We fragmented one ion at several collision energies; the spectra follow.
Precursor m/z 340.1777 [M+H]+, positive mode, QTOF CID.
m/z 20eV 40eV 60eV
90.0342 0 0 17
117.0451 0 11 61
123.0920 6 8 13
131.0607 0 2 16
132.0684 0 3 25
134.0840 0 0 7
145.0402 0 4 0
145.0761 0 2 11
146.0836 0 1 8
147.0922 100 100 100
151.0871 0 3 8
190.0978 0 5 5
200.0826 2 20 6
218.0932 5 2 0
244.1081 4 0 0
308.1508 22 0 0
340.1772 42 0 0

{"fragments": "308.1508 C17H18N5O+, 200.0826 C11H10N3O+, 147.0922 C9H11N2+, 145.0761 C9H9N2+, 132.0684 C8H8N2+, 131.0607 C8H7N2+, 123.0920 C7H11N2+, 117.0451 C7H5N2+", "formula": "C18H21N5O2", "smiles": "Cc1[nH]c(C2CC(OC)CN2C(=O)c2cc(C)c(C#N)cn2)nc1C"}
